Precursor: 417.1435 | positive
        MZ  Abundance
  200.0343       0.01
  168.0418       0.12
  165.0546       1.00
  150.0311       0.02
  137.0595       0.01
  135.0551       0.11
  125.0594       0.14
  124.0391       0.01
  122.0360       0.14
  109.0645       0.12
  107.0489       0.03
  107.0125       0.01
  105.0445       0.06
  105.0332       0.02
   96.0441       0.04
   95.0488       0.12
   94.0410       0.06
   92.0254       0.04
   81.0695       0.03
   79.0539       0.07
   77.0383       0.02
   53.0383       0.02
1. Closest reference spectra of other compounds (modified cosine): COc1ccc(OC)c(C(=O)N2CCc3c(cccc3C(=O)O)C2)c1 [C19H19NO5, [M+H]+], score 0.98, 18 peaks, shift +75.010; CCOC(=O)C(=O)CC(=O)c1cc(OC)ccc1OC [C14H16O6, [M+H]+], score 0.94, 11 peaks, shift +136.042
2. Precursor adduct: [M+H]+
3. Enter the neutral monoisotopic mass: 416.1372
4. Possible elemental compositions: C15H26ClFN2O8 (+0.1 ppm), C13H22ClN10O2P (+2.1 ppm), C24H20N2O5 (-2.4 ppm), C25H24N2S2 (-4.5 ppm), C20H30ClO3PS (+4.9 ppm); 101 CHNOPSFCl formulas within 5 ppm
5. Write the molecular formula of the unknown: C24H20N2O5
6. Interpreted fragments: 165.0546 C9H9O3+; 125.0594 C7H9O2+; 122.0360 C7H6O2+; 109.0645 C7H9O+; 95.0488 C6H7O+
7. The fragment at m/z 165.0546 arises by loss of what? C15H12N2O2
8. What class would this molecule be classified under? Organic oxygen compounds / Organooxygen compounds
9. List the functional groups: amide; ketone; methoxy; benzene ring; pyridine; furan
10. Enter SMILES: COc1ccc(OC)c(C(=O)c2oc3cc(NC(=O)c4ccccn4)ccc3c2C)c1
11. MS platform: Orbitrap ID-X
12. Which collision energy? NCE 60
